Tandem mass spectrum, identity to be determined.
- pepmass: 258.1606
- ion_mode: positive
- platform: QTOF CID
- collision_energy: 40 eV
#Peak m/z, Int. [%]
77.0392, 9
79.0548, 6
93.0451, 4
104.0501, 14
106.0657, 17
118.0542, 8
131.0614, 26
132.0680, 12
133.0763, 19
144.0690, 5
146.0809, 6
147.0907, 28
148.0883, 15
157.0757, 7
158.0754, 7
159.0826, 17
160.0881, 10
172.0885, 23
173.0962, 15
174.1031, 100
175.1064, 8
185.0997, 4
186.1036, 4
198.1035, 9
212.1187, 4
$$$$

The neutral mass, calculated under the [M+H]+ assumption, is 258.1606 - 1.0073 = 257.1533 Da.
10 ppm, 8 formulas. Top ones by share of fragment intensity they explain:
C15H19N3O +2.0 ppm, 88%
C13H24NO2P -4.4 ppm, 39%
C8H16FN9 +8.0 ppm, 82%
best_formula=C15H19N3O ppm_error=+2.0 rdbe=8
Key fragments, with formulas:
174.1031 C10H12N3+, loss of C5H8O
172.0885 C10H10N3+, loss of C5H10O
148.0883 C8H10N3+, loss of C7H10O
147.0907 C9H11N2+, loss of C6H9NO
133.0763 C8H9N2+, loss of C7H11NO
131.0614 C8H7N2+, loss of C7H13NO
106.0657 C7H8N+, loss of C8H12N2O
Suggested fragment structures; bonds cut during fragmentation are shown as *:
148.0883 *N(*)c1nc(C)cc(C)c1C#N
133.0763 *c1nc(C)cc(C)c1C#N
131.0614 *c1nc(C)cc(C)c1C#N
106.0657 *c1nc(C)cc(C)c1*
All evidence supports C15H19N3O with the connectivity Cc1cc(C)c(C#N)c(N2CCOC(C3CC3)C2)n1.
